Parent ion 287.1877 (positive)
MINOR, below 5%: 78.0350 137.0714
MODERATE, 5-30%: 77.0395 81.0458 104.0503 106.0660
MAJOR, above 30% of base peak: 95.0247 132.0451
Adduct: [M+H]+
Formula: C16H22N4O
Groups: amide, tertiary amine, benzene ring, pyrazole
Smiles: CC(C)n1ccc(C(=O)Nc2ccccc2CN(C)C)n1
Instrument: Bruker timsTOF Pro 2
Collision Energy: 60 eV
